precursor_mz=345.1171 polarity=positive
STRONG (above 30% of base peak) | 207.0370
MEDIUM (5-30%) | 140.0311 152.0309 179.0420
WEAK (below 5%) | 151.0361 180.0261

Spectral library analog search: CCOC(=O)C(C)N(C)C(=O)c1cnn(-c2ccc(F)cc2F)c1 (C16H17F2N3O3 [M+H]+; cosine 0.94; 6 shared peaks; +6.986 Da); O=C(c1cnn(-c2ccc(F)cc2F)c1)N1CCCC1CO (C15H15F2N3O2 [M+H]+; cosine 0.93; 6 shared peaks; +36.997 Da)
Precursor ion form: [M+H]+
What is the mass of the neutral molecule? 344.1085
Deduce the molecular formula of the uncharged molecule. C17H14F2N4O2
Major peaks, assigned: 207.0370 C10H5F2N2O+; 179.0420 C9H5F2N2+
Structure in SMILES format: c1(-n2cc(C(=O)N(C)c3cccnc3OC)cn2)ccc(F)cc1F
Instrument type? Bruker timsTOF Pro 2
Which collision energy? 40 eV
